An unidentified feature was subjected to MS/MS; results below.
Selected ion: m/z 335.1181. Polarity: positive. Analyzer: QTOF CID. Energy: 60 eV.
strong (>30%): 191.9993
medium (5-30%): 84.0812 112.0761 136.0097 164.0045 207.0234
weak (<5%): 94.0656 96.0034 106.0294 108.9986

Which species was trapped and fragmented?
[M+H]+
neutral_monoisotopic_mass:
334.1100
Which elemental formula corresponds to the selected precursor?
C15H19N4O3S+
Main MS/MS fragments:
207.0234 C9H7N2O2S+, 191.9993 C8H4N2O2S+, 164.0045 C7H4N2OS+, 136.0097 C6H4N2S+, 112.0761 C6H10NO+, 84.0812 C5H10N+
The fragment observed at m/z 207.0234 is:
C9H7N2O2S+
Identify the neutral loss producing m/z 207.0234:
C6H12N2O
What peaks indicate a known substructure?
84.0812 = tetrahydropyridinium (piperidine type)
State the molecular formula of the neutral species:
C15H18N4O3S
How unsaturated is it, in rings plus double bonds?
9
Groups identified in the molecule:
amide, methoxy, urea, benzene ring, piperidine, thiazole
Proposed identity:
N1-(4-methoxy-1,3-benzothiazol-2-yl)piperidine-1,4-dicarboxamide
Connectivity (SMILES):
COc1cccc2sc(NC(=O)N3CCC(C(N)=O)CC3)nc12
